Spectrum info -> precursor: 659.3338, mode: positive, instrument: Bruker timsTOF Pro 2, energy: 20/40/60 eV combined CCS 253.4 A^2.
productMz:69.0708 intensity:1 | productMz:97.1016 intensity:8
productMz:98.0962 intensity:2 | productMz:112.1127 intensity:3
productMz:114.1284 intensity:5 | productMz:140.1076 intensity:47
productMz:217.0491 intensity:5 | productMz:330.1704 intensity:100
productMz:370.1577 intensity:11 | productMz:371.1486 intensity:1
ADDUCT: [2M+H]+
NEUTRAL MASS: 329.1627
FORMULA: C19H23NO4
PRECURSOR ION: C38H47N2O8+
FRAGMENTS: 330.1704 C19H24NO4+; 217.0491 C12H9O4+; 140.1076 C8H14NO+; 114.1284 C7H16N+; 97.1016 C7H13+
SMILES: COc1ccc2c(CC(=O)N3CC(C)CC(C)C3)cc(=O)oc2c1
